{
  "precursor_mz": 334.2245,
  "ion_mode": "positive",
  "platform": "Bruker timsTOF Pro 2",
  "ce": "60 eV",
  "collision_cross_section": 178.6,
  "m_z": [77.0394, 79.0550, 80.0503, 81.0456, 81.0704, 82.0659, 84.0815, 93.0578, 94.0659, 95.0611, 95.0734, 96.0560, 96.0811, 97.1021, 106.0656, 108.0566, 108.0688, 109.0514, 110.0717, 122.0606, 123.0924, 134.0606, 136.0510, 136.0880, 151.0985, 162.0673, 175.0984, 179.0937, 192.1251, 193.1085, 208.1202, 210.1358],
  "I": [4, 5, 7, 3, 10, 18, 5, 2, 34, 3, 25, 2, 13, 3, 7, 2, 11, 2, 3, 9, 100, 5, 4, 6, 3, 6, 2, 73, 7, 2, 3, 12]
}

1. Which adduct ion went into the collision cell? [M+H]+
2. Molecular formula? C17H27N5O2
3. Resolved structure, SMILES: CNC(=O)c1nc(C2CCN(C(=O)CC3CCCC3C)CC2)n[nH]1
